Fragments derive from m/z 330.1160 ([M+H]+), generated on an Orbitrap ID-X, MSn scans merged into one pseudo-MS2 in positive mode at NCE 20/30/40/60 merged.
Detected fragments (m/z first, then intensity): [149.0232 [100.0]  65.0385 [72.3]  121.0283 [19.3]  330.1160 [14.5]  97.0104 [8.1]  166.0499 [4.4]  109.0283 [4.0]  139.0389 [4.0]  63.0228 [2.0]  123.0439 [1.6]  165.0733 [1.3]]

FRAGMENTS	149.0232 C8H5O3+, 121.0283 C7H5O2+, 65.0385 C5H5+
FORMULA	C18H19NO3S
GROUPS	amide, benzene ring, thiophene
SMILES	O=C(NCC1(c2ccsc2)CCCC1)c1ccc2c(c1)OCO2
